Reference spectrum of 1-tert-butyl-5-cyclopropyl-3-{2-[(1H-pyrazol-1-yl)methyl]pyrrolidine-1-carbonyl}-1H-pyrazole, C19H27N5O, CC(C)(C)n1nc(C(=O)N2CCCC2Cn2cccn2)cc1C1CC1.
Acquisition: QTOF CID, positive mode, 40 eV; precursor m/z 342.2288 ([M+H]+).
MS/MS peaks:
[84.081 9.2]
[135.056 31.4]
[218.129 100.0]
[274.191 2.4]
